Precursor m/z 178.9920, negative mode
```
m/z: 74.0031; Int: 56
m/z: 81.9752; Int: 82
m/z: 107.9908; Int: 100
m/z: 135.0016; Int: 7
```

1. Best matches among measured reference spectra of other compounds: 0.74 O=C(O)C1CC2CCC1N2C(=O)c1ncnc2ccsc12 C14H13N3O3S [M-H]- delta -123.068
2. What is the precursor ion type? [M-H]-
3. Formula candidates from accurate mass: C7H4N2O2S (-0.4 ppm), C6H6ClFO3 (+1.8 ppm), C5H6FO4P (+2.8 ppm), C7HF5 (-3.1 ppm)
4. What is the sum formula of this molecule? C7H4N2O2S
5. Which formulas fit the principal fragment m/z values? 135.0016 C6H3N2S-
6. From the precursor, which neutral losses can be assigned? CO2 (carbon dioxide) to 135.0016
7. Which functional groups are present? carboxylic acid; thiophene; pyrimidine
8. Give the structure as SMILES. O=C(O)c1ncnc2sccc12
9. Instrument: Orbitrap ID-X
10. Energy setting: 60% (normalized)
